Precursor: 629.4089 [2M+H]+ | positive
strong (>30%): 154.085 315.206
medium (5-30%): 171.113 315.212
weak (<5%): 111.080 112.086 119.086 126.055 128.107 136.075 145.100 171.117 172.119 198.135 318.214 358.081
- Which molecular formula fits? C19H26N2O2
- Rings/DBs: 8
- Structural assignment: Cc1ccccc1C1(CNC(=O)N2CCC3(CCOC3)C2)CC1
- Which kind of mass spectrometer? Bruker timsTOF Pro 2
- Collision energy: 40 eV
- CCS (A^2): 255.3
